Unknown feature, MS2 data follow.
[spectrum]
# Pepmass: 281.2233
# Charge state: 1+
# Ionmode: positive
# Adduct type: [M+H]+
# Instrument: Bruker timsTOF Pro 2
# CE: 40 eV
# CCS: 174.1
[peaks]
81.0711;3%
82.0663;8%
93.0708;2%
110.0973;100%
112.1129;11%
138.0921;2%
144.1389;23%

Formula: C16H28N2O2
Smiles: COCCC1CCN(C(=O)C23CCCC2NCC3)CC1
